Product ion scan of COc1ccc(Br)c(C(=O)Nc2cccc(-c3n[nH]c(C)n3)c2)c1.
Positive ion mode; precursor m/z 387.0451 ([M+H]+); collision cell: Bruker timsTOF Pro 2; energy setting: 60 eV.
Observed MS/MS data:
212.956 73
201.078 3
198.940 36
184.961 63
182.958 4
174.091 3
169.937 100
156.965 8
154.950 51
147.080 4
142.950 12
135.044 5
78.047 30
77.038 7
